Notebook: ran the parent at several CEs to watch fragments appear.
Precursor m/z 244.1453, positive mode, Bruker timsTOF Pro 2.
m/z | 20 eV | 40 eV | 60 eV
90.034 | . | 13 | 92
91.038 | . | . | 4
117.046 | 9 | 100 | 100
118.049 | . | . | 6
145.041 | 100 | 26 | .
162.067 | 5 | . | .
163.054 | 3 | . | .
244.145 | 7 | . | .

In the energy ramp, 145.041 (C8H5N2O+) starts as the base peak and 117.046 (C7H5N2+) ends as it.
{"adduct": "[M+H]+", "fragments": "145.041 C8H5N2O+, 117.046 C7H5N2+, 90.034 C6H4N+", "formula": "C14H17N3O", "smiles": "CC1(C)CC1(C)NC(=O)c1cc2cccn2cn1", "name": "N-(1,2,2-trimethylcyclopropyl)pyrrolo[1,2-c]pyrimidine-3-carboxamide"}
